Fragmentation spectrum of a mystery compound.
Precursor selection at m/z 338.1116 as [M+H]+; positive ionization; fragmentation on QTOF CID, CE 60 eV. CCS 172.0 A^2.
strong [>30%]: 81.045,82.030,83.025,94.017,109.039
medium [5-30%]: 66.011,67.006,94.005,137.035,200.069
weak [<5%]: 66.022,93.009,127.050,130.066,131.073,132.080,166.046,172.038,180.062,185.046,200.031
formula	C16H14F3N3O2
smiles	COc1ccc(C(=O)N2CCCc3c2cccc3C(F)(F)F)nn1
